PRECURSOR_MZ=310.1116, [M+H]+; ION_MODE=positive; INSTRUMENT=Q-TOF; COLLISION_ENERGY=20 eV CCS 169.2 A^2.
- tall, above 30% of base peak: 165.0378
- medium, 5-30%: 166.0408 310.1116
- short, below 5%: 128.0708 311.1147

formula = C15H19NO4S
smiles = s1cc(C(=O)N2CCOC(CC(=O)O)C2)c2c1CCCC2
